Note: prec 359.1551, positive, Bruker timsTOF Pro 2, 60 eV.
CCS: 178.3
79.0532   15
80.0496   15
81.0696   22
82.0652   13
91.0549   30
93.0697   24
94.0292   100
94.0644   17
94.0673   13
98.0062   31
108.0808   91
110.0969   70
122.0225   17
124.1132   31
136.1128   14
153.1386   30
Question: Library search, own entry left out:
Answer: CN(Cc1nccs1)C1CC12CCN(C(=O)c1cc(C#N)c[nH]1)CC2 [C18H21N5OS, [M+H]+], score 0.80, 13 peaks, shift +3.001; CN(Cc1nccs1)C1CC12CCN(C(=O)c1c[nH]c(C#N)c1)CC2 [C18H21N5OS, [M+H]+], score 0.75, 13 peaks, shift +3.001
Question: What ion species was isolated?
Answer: [M+H]+
Question: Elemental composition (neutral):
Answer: C18H22N4O2S
Question: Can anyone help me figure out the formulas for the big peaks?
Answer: 153.1386 C9H17N2+; 124.1132 C8H14N+; 110.0969 C7H12N+; 108.0808 C7H10N+; 98.0062 C4H4NS+; 94.0292 C5H4NO+; 93.0697 C7H9+; 91.0549 C7H7+
Question: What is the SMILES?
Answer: CN(Cc1nccs1)C1CC12CCN(C(=O)c1ncccc1O)CC2
